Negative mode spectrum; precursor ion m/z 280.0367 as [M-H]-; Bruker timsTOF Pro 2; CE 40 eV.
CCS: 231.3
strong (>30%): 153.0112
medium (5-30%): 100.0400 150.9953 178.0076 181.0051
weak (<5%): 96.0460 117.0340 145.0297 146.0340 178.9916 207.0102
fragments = 181.0051 C9H6ClO2-, 178.0076 C9H5ClNO-, 153.0112 C8H6ClO-, 150.9953 C8H4ClO-, 117.0340 C8H5O-, 100.0400 C4H6NO2-
formula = C13H12ClNO4
groups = carboxylic acid, amide, benzene ring, aryl chloride
smiles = c1cc(Cl)cc2c1OC(C(=O)NC1(C(=O)O)CC1)C2
